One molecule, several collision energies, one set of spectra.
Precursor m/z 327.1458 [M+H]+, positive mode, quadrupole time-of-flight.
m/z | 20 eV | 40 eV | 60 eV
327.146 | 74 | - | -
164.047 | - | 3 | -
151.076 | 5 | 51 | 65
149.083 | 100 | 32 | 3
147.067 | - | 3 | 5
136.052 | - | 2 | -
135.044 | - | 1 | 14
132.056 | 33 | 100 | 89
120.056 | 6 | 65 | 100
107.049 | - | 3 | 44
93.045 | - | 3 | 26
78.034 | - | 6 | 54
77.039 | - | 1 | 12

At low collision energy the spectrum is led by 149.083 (C7H9N4+); at high energy, 120.056 (C6H6N3+) takes over.
Question: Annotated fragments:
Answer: 151.076 C9H11O2+, 149.083 C7H9N4+, 135.044 C8H7O2+, 132.056 C7H6N3+, 120.056 C6H6N3+, 107.049 C7H7O+, 77.039 C6H5+
Question: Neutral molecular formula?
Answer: C17H18N4O3
Question: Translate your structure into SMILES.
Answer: COc1ccc(CC(=O)NCc2nnc3ccccn23)cc1OC
